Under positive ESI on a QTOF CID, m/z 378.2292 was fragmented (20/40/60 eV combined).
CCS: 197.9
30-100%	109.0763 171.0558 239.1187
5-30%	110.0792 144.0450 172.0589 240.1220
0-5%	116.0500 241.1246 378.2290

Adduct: [M+H]+
Neutral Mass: 377.2216
Precursor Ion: C22H28N5O+
Fragments: 239.1187 C15H15N2O+, 171.0558 C10H7N2O+, 109.0763 C6H9N2+
Formula: C22H27N5O
Rdbe: 12
Groups: amide, benzene ring, pyrazole
Smiles: Cc1c(CN(C)C(=O)c2cnn(C3CCCC3)c2-c2ccccc2)cnn1C
